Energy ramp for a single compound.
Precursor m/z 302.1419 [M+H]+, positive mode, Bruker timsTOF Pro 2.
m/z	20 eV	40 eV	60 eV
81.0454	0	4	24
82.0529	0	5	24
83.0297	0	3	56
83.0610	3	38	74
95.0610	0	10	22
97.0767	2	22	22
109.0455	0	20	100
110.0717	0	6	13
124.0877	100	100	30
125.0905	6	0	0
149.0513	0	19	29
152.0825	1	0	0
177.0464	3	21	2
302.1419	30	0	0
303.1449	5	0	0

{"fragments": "177.0464 C9H6FN2O+; 149.0513 C8H6FN2+; 110.0717 C5H8N3+; 109.0455 C7H6F+; 83.0610 C4H7N2+; 82.0529 C4H6N2+", "formula": "C15H16FN5O", "smiles": "Cc1ccc(-c2noc(C(C)Nc3cnn(C)c3)n2)cc1F"}
